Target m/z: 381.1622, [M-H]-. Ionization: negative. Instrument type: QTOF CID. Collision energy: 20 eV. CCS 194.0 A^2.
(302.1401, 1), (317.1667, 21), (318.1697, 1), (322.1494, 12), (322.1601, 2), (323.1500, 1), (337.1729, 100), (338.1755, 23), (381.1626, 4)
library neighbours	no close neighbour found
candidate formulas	C22H23FN2O3 (+0.5 ppm), C16H29Cl2FN4O (-2.0 ppm), C15H20F2N8O2 (+4.6 ppm), C14H27F5N2O2S (-4.9 ppm); 91 CHNOPSFCl formulas within 10 ppm
formula	C22H23FN2O3
smiles	COc1ccc2[nH]cc(C3CCN(C(C(=O)O)c4ccc(F)cc4)CC3)c2c1
name	2-(4-fluorophenyl)-2-[4-(5-methoxy-1H-indol-3-yl)piperidin-1-yl]acetic acid
